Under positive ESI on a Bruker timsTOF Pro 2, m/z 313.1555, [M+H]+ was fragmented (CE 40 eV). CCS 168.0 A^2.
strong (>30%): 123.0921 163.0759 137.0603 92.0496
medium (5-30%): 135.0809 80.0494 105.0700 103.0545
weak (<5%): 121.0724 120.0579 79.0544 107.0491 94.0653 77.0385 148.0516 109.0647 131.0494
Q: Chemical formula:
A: C18H20N2O3
Q: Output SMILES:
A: COc1ccc2c(c1)OCC(C(=O)N(C)Cc1ccccn1)C2
